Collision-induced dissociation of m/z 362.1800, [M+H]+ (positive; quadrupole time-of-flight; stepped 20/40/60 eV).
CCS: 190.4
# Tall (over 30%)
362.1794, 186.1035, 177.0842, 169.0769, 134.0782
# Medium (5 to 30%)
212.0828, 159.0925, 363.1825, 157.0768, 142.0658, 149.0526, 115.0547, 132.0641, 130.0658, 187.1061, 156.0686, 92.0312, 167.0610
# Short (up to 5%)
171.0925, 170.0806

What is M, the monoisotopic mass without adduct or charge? 361.1714. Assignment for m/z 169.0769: C8H10FN2O+. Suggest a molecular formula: C18H21F2N5O. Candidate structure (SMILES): O=C(NC1CCN(CC(F)F)C1)N1Cc2cnn(-c3ccccc3)c2C1.
